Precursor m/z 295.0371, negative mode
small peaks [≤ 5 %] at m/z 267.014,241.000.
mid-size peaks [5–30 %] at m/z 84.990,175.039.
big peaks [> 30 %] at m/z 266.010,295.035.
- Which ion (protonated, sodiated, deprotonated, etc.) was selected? [M-H]-
- Monoisotopic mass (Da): 296.0442
- Formula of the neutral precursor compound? C10H11F3N2O3S
- Main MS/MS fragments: 266.010 C9H7F3NO3S-; 84.990 CF3O-
- Which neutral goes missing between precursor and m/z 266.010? CH3N
- Report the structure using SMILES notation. C1NCC1NS(=O)(=O)c1ccccc1OC(F)(F)F
- What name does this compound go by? N-(azetidin-3-yl)-2-(trifluoromethoxy)benzene-1-sulfonamide
- Instrument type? Bruker timsTOF Pro 2
- CE: 20 eV
- CCS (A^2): 164.9
